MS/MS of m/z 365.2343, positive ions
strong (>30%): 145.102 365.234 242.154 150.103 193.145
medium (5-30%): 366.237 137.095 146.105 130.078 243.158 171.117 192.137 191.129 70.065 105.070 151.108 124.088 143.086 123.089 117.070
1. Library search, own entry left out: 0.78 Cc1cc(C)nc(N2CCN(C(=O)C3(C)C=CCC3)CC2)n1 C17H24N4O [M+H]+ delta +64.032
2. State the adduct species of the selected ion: [M+H]+
3. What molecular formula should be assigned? C22H28N4O
4. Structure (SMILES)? Cc1cc(C)cc(C2(C(=O)N3CCN(c4cc(C)nc(C)n4)CC3)CC2)c1
5. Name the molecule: 4-{4-[1-(3,5-dimethylphenyl)cyclopropanecarbonyl]piperazin-1-yl}-2,6-dimethylpyrimidine
6. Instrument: Bruker timsTOF Pro 2
7. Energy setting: 40 eV
8. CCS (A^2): 196.3
